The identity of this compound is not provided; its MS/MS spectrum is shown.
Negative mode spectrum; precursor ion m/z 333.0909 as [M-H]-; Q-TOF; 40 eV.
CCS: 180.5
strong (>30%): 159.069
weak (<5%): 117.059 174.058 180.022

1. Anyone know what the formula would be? C16H18N2O4S
2. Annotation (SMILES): CN(Cc1ccoc1)S(=O)(=O)c1ccc2c(c1)CCCC(=O)N2
